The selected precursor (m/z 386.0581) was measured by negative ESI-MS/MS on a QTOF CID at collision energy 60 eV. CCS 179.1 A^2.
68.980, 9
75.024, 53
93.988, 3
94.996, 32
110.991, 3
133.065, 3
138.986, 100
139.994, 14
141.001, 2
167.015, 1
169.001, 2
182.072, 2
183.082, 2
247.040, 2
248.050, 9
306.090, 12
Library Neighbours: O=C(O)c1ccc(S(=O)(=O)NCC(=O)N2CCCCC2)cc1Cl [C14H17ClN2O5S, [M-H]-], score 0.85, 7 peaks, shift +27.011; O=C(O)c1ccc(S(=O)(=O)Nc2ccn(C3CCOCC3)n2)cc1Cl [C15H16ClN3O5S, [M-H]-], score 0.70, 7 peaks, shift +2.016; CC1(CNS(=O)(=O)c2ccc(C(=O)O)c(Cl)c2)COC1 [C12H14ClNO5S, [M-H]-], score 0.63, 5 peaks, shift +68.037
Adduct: [M-H]-
Formula: C15H18ClN3O5S
Fragments: 306.090 C14H16N3O3S-, 138.986 C6H3O2S-, 75.024 C6H3-
Name: 2-chloro-4-{[1-(2-methoxyethyl)-3,5-dimethyl-1H-pyrazol-4-yl]sulfamoyl}benzoic acid
Smiles: COCCn1nc(C)c(NS(=O)(=O)c2ccc(C(=O)O)c(Cl)c2)c1C
